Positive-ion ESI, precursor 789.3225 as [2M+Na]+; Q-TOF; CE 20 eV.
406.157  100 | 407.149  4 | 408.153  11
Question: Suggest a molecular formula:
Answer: C21H25N3O2S
